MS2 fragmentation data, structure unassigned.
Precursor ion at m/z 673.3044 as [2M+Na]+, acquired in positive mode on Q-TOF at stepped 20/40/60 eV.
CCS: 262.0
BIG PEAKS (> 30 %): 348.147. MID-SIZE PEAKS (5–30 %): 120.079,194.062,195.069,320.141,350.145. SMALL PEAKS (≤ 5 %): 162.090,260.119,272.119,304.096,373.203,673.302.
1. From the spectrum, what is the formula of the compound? C14H23N5O2S
2. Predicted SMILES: CC1CCCN(C(=O)CSc2nnnn2C2CCOCC2)C1
